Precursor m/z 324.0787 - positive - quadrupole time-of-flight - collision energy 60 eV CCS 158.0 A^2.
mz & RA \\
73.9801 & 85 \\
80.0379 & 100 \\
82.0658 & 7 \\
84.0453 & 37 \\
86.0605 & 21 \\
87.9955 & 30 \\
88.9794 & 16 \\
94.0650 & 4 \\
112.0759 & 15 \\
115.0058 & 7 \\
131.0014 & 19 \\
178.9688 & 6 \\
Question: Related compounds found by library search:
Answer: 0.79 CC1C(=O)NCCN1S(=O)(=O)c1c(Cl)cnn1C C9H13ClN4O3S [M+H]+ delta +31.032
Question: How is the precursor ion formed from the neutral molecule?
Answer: [M+H]+
Question: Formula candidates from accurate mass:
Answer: C11H18ClN3O4S (+2.4 ppm), C15H15FNO4P (-2.6 ppm), C9H20ClFNO6P (+4.2 ppm), C7H16F3N5O2S2 (+5.2 ppm), C10H18F4NO2PS (-5.5 ppm); 76 CHNOPSFCl formulas within 10 ppm
Question: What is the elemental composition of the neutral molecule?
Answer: C11H18ClN3O4S
Question: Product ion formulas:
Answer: 115.0058 C4H4ClN2+; 112.0759 C6H10NO+; 86.0605 C4H8NO+; 84.0453 C4H6NO+; 80.0379 C4H4N2+
Question: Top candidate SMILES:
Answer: COCCC1COCCN1S(=O)(=O)c1c(Cl)cnn1C
